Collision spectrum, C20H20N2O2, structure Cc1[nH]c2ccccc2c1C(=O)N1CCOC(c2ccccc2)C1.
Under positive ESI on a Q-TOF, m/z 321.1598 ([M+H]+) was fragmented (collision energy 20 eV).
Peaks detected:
- tall, over 30%: 158.0607 [C10H8NO+] / 321.1600 [C20H21N2O2+]
- medium, 5 to 30%: 132.0816 [C9H10N+] / 164.1077 [C10H14NO+] / 190.0872 [C11H12NO2+] / 234.1285 / 303.1502 [C20H19N2O+]
- short, up to 5%: 260.1076 [C18H14NO+]
CCS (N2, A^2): 178.5
